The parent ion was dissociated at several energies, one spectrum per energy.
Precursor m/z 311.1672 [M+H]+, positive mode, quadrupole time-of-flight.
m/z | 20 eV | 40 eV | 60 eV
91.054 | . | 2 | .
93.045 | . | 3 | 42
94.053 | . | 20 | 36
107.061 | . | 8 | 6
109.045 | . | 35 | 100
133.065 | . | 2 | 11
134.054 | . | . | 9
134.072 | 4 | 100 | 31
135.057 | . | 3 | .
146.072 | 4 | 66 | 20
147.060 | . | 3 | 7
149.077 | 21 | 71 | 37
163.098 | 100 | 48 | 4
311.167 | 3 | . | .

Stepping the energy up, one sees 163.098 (C8H11N4+) lose its lead to 109.045 (C7H6F+).
Main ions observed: 163.098 C8H11N4+, 149.077 C10H10F+, 146.072 C8H8N3+, 134.072 C7H8N3+, 133.065 C7H7N3+, 109.045 C7H6F+
What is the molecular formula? C18H19FN4
Name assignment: 7-fluoro-N-(2-{[1,2,4]triazolo[4,3-a]pyridin-3-yl}ethyl)-1,2,3,4-tetrahydronaphthalen-1-amine
Annotated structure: Fc1ccc2c(c1)C(NCCc1nnc3ccccn13)CCC2
